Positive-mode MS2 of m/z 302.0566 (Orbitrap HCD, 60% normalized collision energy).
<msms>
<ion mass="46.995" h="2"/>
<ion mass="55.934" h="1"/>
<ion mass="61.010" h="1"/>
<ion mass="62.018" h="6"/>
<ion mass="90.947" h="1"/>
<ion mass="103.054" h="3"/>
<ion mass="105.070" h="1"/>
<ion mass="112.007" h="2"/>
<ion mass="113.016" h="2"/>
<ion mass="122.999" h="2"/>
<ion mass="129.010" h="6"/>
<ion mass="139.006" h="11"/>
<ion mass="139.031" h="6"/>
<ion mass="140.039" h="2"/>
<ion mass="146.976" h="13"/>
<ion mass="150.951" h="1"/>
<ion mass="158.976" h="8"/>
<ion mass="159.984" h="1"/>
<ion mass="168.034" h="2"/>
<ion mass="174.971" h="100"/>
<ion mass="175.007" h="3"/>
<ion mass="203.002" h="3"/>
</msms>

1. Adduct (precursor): [M+H]+
2. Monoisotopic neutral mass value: 301.0497
3. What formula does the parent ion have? C11H14Cl2N5O+
4. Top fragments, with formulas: 174.971 C7H5Cl2O+; 158.976 C7H5Cl2+; 146.976 C6H5Cl2+
5. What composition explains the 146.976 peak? C6H5Cl2+
6. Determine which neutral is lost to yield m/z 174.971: C4H9N5
7. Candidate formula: C11H13Cl2N5O
8. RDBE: 7
9. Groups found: benzene ring; aryl chloride
10. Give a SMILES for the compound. c1c(Cl)cc(CNc2nnnn2C)c(OCC)c1Cl
